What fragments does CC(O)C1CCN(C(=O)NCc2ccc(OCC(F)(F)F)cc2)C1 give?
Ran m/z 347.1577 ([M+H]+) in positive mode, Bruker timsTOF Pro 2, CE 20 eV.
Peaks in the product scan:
> 30 %	116.1078 [C6H14NO+] / 142.0870 [C7H12NO2+] / 189.0529 [C9H8F3O+] / 347.1580 [C16H22F3N2O3+]
5–30 %	98.0970 [C6H12N+] / 198.1130 / 234.0581
≤ 5 %	171.1129 [C8H15N2O2+] / 329.1474 [C16H20F3N2O2+]
Ion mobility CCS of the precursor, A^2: 183.6
